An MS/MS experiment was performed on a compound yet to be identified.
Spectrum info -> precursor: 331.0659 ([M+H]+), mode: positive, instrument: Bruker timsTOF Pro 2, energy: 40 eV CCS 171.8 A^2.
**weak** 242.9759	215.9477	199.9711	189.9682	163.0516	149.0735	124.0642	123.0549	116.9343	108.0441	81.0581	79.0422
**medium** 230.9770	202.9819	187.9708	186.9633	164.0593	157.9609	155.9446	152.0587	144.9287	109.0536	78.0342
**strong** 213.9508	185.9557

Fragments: 230.9770 C7H8BrN2O2+, 213.9508 C7H5BrNO2+, 187.9708 C6H7BrNO+, 186.9633 C6H6BrNO+, 185.9557 C6H5BrNO+, 164.0593 C8H8N2O2+, 157.9609 C5H5BrN+, 152.0587 C7H8N2O2+
Formula: C13H19BrN2O3
Smiles: COC(CNC(=O)c1cc(=O)n(C)cc1Br)C(C)C
